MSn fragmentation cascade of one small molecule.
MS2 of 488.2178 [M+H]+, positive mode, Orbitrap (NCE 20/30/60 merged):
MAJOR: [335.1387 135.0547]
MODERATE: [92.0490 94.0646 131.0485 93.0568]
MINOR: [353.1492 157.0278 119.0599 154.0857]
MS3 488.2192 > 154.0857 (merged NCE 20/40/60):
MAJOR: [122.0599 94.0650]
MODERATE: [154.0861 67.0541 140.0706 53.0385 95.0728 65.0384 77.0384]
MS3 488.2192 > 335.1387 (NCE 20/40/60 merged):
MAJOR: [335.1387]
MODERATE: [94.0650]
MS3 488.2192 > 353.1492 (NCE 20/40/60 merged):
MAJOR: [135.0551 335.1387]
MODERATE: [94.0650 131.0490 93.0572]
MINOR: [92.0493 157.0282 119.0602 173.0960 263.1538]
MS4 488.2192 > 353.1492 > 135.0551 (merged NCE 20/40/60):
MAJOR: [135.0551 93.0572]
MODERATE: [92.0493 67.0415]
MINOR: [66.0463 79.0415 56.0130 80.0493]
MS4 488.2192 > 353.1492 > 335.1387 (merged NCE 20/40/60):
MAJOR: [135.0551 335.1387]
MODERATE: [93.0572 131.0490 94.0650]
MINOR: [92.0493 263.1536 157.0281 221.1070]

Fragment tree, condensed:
C28H30N3O5+ -(C20H18N2O3)-> C8H12NO2+
C28H30N3O5+ -(C8H11NO2)-> C20H19N2O3+
C28H30N3O5+ -(C8H9NO)-> C20H21N2O4+ -(C13H14O3)-> C7H7N2O+
C28H30N3O5+ -(C8H9NO)-> C20H21N2O4+ -(H2O)-> C20H19N2O3+
1. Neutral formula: C28H29N3O5
2. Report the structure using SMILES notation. COC(=O)c1[nH]c(C)c(C(O)=C2C(=O)C(=O)N(Cc3cccnc3)C2c2ccc(C(C)C)cc2)c1C
